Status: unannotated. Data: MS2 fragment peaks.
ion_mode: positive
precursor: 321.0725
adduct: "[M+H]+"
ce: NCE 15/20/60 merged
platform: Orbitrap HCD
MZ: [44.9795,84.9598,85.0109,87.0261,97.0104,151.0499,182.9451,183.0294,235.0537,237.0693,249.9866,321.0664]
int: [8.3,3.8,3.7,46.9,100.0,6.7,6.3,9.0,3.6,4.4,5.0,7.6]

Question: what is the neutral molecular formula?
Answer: C15H16N2O2S2
Question: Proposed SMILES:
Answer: O=C(NCc1cccs1)c1cccnc1OC1CCSC1
